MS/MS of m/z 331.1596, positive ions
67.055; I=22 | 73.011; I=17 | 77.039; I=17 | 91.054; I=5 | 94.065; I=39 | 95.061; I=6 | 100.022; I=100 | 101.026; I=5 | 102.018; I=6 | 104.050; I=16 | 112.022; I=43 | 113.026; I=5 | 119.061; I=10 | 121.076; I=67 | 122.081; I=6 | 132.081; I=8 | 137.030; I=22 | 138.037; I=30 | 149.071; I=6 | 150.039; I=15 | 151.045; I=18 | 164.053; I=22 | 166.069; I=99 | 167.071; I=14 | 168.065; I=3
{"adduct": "[M+H]+", "formula": "C17H22N4OS", "fragments": "166.069 C9H12NS+; 121.076 C7H9N2+; 112.022 C5H6NS+; 100.022 C4H6NS+; 94.065 C6H8N+", "smiles": "Cc1csc(C2(NC(=O)C3CCc4[nH]cnc4C3)CCCC2)n1", "name": "N-[1-(4-methyl-1,3-thiazol-2-yl)cyclopentyl]-4,5,6,7-tetrahydro-1H-1,3-benzodiazole-5-carboxamide", "instrument": "Bruker timsTOF Pro 2", "collision_energy": "60 eV", "ccs": "179.0"}
